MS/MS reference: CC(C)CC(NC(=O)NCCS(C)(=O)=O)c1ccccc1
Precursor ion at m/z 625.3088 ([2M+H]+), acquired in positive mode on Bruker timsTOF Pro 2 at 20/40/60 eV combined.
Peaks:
<mz>124.044 91.055 105.071 147.115 167.046 91.058</mz>
<intensity>100.0 15.1 13.0 8.0 2.8 2.4</intensity>
